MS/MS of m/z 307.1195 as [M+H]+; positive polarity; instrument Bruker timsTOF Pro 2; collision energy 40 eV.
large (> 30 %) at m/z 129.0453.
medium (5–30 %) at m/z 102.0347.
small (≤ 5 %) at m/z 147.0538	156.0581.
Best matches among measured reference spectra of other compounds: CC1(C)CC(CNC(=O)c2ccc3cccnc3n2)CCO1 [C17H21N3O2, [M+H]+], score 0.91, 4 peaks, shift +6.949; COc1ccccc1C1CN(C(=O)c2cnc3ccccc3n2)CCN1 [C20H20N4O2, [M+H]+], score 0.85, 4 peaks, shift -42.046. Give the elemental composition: C17H14N4O2. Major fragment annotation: 129.0453 C8H5N2+; 102.0347 C7H4N+. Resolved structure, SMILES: O=C(N)C(NC(=O)c1cnc2ccccc2n1)c1ccccc1.
